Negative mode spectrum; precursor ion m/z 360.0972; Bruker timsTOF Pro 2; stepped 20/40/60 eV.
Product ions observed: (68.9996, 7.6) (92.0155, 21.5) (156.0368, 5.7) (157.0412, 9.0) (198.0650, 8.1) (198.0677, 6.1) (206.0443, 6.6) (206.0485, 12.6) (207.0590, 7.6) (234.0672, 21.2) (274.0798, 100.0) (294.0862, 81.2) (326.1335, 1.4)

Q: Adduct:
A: [M+HCOO]-
Q: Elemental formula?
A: C14H13F4N3O
Q: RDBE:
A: 8
Q: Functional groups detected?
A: amide, tertiary amine, nitrile, benzene ring, pyrrolidine, trifluoromethyl, aryl fluoride
Q: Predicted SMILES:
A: N#Cc1ccc(F)c(CN2CC(C(N)=O)C(C(F)(F)F)C2)c1
